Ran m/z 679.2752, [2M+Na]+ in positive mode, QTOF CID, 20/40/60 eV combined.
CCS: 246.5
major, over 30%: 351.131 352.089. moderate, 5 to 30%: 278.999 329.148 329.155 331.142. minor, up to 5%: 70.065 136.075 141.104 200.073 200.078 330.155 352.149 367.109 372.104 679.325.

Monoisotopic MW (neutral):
328.1423
Which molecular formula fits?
C18H20N2O4
Structure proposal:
CC1(C(=O)O)CCN(C(=O)CCc2ncc(-c3ccccc3)o2)C1
